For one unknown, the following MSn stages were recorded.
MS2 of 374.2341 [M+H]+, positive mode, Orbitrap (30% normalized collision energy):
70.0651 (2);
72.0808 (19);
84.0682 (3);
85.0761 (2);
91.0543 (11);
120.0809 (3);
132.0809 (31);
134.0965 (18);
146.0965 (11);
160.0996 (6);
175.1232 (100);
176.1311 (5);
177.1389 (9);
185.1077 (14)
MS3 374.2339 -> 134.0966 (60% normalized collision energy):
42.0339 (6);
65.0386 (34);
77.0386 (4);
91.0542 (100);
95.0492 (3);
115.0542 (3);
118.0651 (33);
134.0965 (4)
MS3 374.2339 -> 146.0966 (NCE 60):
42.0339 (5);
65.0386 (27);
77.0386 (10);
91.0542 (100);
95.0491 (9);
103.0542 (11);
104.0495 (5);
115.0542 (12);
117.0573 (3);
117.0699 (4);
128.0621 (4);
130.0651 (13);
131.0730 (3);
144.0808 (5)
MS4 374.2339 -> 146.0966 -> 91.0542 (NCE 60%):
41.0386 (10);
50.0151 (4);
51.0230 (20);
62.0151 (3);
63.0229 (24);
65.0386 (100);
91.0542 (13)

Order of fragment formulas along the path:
C23H28N5+ -(C14H16N4)-> C9H12N+
C23H28N5+ -(C13H16N4)-> C10H12N+ -(C3H5N)-> C7H7+
- Neutral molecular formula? C23H27N5
- So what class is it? Organoheterocyclic compounds > Azoles > Pyrazoles
- Connectivity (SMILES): Cc1nn(-c2ccccc2)c(C)c1C=NN1CCN(Cc2ccccc2)CC1
- Identify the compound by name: SANT-1
